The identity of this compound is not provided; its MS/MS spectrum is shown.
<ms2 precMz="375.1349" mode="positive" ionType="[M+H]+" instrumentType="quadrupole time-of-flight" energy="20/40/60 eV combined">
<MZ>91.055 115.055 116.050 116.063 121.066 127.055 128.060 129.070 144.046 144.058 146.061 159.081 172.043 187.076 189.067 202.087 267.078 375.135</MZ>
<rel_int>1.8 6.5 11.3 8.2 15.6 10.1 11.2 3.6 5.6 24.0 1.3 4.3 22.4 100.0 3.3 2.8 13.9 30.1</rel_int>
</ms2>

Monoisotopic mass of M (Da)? 374.1267. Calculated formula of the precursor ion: C22H19N2O4+. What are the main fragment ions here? 267.078 C15H11N2O3+, 187.076 C12H11O2+, 159.081 C11H11O+, 144.058 C10H8O+, 144.046 C9H6NO+, 127.055 C10H7+, 121.066 C8H9O+, 116.050 C8H6N+. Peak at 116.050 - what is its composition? C8H6N+. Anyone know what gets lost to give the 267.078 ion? C7H8O. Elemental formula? C22H18N2O4. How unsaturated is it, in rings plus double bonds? 15. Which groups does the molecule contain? amide, phenol, methoxy, benzene ring, pyridine, furan. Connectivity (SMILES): COc1ccc(C(NC(=O)c2cc(O)nc3ccccc23)c2ccco2)cc1.
